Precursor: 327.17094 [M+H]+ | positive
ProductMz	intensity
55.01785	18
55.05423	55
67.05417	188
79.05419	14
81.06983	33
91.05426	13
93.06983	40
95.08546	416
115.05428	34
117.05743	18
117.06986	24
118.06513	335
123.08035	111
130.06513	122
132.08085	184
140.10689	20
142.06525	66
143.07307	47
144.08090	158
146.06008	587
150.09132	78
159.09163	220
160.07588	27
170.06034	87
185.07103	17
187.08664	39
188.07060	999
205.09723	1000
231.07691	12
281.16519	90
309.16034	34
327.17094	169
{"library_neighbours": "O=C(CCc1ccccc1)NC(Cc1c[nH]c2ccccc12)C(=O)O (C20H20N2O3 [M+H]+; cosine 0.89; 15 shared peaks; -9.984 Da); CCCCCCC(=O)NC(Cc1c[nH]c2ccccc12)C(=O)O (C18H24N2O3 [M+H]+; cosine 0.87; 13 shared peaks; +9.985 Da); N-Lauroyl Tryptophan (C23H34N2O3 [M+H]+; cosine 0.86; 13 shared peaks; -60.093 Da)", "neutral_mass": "326.1630", "formula": "C19H22N2O3", "fragments": "205.09723 C11H13N2O2+, 188.07060 C11H10NO2+, 95.08546 C7H11+", "rdbe": "10", "smiles": "O=C(CC1=CCCCC1)NC(Cc1c[nH]c2ccccc12)C(=O)O", "instrument": "Orbitrap ID-X", "collision_energy": "NCE 15/20/60 merged"}
